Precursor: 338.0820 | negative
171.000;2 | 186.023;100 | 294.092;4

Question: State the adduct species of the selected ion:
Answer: [M-H]-
Question: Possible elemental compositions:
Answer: C14H17N3O5S (+1.1 ppm), C9H15ClF5N5O (+2.2 ppm), C11H18FN3O6S (-2.2 ppm), C12H16F3N3O3S (+8.3 ppm); 85 CHNOPSFCl formulas within 10 ppm
Question: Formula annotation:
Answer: C14H17N3O5S
Question: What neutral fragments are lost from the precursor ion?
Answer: CO2 (carbon dioxide) to 294.092
Question: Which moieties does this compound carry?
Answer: carboxylic acid; methoxy; sulfonamide; benzene ring; pyrazole
Question: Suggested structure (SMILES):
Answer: CCc1cc(CNS(=O)(=O)c2ccc(OC)c(C(=O)O)c2)[nH]n1
Question: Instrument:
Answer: Bruker timsTOF Pro 2
Question: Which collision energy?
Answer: 20 eV
Question: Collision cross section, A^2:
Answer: 167.2
